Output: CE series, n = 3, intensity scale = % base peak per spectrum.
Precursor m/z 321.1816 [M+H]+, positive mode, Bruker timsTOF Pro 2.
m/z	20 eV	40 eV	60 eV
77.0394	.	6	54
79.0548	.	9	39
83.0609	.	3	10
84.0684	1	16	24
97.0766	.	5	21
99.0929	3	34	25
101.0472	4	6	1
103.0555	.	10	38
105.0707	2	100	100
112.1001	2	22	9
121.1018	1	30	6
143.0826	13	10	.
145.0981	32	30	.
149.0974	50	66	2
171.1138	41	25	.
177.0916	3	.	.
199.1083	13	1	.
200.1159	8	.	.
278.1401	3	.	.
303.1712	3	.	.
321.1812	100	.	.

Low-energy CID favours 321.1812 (C17H25N2O4+), whereas high-energy CID favours 105.0707 (C8H9+).
Question: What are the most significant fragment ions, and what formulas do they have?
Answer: 199.1083 C9H15N2O3+, 171.1138 C8H15N2O2+, 149.0974 C10H13O+, 145.0981 C6H13N2O2+, 143.0826 C6H11N2O2+, 121.1018 C9H13+, 112.1001 C6H12N2+, 105.0707 C8H9+
Question: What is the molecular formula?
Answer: C17H24N2O4
Question: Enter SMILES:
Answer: Cc1ccc(C)c(OC(C)C(=O)N2CCN(CC(=O)O)CC2)c1
